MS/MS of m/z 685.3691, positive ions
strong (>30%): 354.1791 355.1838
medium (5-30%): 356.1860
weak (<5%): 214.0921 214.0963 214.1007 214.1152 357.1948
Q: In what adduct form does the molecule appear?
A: [2M+Na]+
Q: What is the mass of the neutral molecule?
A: 331.1896
Q: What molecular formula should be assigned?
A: C18H25N3O3
Q: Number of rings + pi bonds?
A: 8
Q: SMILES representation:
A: CCC1OCCCC1C(=O)Nc1nc2ccccc2n1CCOC
Q: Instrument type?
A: Bruker timsTOF Pro 2
Q: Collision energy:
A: 60 eV
Q: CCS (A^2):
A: 258.5
